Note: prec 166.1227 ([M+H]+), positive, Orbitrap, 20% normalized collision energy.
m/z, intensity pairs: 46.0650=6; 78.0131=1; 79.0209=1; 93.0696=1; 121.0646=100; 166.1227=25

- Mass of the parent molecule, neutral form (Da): 165.1154
- Formulas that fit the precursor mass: C10H15NO (+0.4 ppm)
- Formula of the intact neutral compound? C10H15NO
- Major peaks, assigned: 121.0646 C8H9O+; 46.0650 C2H8N+
- What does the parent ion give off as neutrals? C2H7N (dimethylamine or ethylamine) to 121.0646
- What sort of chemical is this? Benzene and substituted derivatives / Phenethylamines
- Assigned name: Hordenine
- Output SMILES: CN(C)CCc1ccc(O)cc1
- Which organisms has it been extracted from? Acacia holosericea, Acacia harpophylla and 36 more
